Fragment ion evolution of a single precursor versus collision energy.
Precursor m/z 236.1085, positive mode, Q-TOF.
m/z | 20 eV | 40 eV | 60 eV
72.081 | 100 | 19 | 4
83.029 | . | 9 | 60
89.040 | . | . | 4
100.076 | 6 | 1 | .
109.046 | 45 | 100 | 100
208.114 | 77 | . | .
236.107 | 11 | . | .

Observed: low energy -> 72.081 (C4H10N+) base peak; high energy -> 109.046 (C7H6F+) base peak.
- Adduct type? [M+H-NH3]+
- Which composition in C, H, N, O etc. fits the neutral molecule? C13H17FN2O2
- Connectivity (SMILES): CC(C)(CNC(=O)Cc1cccc(F)c1)C(N)=O
